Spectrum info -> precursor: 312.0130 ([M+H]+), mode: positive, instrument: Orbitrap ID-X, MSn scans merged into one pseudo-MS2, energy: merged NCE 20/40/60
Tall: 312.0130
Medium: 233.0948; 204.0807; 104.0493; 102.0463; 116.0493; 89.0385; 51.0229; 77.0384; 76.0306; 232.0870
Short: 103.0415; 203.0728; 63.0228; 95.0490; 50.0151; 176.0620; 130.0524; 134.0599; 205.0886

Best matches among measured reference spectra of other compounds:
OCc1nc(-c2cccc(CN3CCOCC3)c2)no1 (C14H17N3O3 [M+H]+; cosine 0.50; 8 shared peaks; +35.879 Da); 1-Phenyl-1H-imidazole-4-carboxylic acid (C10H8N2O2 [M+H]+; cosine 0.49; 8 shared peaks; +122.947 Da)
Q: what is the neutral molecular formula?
C15H10BrN3
Can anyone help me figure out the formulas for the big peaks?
233.0948 C15H11N3+, 232.0870 C15H10N3+, 89.0385 C7H5+, 77.0384 C6H5+, 76.0306 C6H4+
What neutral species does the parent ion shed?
Br (a bromine radical) to 233.0948, BrH (hydrogen bromide) to 232.0870
Putative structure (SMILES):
c1ccc2c(c1)Cn1nc(-c3ccc(Br)cc3)nc1-2
